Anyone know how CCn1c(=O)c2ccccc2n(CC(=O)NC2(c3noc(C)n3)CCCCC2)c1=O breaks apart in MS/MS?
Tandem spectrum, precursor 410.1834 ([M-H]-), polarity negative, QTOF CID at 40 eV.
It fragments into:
83.0257 100 C3H3N2O-
106.0665 5 C7H8N-
134.0718 3 C7H8N3-
161.0363 5 C8H5N2O2-
162.1036 23 C9H12N3-
164.0822 2 C8H10N3O-
174.0562 2 C10H8NO2-
189.0672 68 C10H9N2O2-
229.0623 2 C12H9N2O3-
